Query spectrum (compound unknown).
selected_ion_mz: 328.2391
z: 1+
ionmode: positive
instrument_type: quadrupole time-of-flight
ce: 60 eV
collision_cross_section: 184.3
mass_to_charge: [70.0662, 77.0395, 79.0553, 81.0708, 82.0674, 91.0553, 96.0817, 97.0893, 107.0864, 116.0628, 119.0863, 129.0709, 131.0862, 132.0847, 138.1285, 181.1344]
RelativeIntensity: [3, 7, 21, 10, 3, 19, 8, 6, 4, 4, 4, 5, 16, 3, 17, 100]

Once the [M+H]+ adduct is accounted for, M = 328.2391 - 1.0073 = 327.2318 Da.
Accurate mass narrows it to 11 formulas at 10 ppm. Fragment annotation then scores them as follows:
C17H30FN3O2 -1.2 ppm, 62%
C20H29N3O +2.3 ppm, 71%
C17H33N3OS -8.0 ppm, 62%
Formula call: C20H29N3O | +2.3 ppm | RDBE 8
Candidate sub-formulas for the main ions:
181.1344 C10H17N2O+, loss of C10H13N
138.1285 C9H16N+, loss of C11H14N2O
131.0862 C10H11+, loss of C10H19N3O
91.0553 C7H7+, loss of C13H23N3O; benzyl/tropylium
79.0553 C6H7+, loss of C14H23N3O
Note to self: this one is CN1C2CCCC1CC(NC(=O)N1CCc3ccccc3CC1)C2, C20H29N3O.
